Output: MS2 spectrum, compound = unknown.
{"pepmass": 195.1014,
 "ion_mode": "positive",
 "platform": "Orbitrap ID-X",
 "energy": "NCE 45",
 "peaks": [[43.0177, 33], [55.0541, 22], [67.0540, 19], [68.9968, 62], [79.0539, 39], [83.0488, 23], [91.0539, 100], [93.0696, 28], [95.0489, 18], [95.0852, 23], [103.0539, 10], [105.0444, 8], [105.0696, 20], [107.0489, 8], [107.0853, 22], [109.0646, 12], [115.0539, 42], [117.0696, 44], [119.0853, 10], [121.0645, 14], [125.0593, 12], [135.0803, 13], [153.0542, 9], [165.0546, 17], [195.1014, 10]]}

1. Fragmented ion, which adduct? [M+H]+
2. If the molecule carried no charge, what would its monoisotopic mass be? 194.0943
3. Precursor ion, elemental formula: C11H15O3+
4. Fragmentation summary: 117.0696 C9H9+, 115.0539 C9H7+, 107.0853 C8H11+, 105.0696 C8H9+, 93.0696 C7H9+, 91.0539 C7H7+, 83.0488 C5H7O+, 55.0541 C4H7+
5. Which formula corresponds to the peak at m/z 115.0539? C9H7+
6. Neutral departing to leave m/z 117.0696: C2H6O3
7. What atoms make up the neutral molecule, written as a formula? C11H14O3
8. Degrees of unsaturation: 5
9. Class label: Pyrans / Pyranones and derivatives
10. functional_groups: methoxy
11. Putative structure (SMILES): CCC=Cc1c(OC)cc(=O)oc1C
12. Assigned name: 5-[(E)-but-1-enyl]-4-methoxy-6-methylpyran-2-one
